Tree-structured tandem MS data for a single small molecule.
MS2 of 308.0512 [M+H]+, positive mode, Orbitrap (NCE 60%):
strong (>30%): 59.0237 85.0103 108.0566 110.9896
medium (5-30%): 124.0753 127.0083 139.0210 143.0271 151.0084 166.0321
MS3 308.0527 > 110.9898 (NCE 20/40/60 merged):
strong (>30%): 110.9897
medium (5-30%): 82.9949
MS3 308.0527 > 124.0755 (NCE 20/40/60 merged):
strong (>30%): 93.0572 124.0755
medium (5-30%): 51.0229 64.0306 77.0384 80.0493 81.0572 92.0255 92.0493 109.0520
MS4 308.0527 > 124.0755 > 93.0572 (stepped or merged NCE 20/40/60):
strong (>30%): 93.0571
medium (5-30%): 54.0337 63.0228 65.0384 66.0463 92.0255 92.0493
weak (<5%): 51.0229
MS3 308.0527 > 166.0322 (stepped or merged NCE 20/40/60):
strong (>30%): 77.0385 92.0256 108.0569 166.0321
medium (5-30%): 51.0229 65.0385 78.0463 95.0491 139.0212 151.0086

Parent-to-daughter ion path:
C13H14N3O2S2+ -(C8H11N3OS)-> C5H3OS+
C13H14N3O2S2+ -(C6H4N2OS2)-> C7H10NO+ -(CH3O)-> C6H7N+
C13H14N3O2S2+ -(C5H6N2OS)-> C8H8NOS+
Formula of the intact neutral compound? C13H13N3O2S2. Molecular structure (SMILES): COc1ccc(NC(=S)NNC(=O)c2cccs2)cc1. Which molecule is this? 1-(4-methoxyphenyl)-3-(thiophene-2-carbonylamino)thiourea.
